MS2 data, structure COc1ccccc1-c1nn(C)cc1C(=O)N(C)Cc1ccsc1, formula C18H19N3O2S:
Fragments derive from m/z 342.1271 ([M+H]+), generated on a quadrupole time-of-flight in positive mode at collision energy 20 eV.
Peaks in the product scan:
m/z (Th) & rel_int & Annotation \\
97.0108 & 87 & C5H5S+ \\
215.0819 & 1000 & C12H11N2O2+ \\
285.1056 & 68 &  \\
311.0848 & 51 & C17H15N2O2S+ \\
342.1274 & 287 & C18H20N3O2S+ \\
CCS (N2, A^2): 180.5
